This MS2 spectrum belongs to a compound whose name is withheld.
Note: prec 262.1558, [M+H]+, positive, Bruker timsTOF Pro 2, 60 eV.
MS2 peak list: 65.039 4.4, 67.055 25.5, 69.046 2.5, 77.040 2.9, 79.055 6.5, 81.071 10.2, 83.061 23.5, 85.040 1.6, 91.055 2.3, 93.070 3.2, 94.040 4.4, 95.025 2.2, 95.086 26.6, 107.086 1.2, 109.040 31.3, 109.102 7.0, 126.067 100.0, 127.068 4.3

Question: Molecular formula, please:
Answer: C14H19N3O2
Question: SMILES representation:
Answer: c1(NC(=O)CC2CC3CCC2C3)ccn(C)c(=O)n1
Question: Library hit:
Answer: 2-{bicyclo[2.2.1]heptan-2-yl}-N-(1-methyl-2-oxo-1,2-dihydropyrimidin-4-yl)acetamide
